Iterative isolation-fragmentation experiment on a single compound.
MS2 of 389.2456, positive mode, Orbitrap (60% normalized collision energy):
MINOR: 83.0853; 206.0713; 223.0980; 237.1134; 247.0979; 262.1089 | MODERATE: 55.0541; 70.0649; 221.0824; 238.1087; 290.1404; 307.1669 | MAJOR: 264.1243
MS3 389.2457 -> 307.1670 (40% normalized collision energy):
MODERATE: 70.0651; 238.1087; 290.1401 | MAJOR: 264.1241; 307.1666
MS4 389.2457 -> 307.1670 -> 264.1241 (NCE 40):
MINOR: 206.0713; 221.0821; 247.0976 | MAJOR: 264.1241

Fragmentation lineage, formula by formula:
C23H29N6+ -(C6H10)-> C17H19N6+ -(C2H5N)-> C15H14N5+
{"adduct": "[M+H]+", "formula": "C23H28N6", "smiles": "C1CCCCC1Nc1cc(-c2cc3cnccc3c(N3CCNCC3)n2)ccn1"}
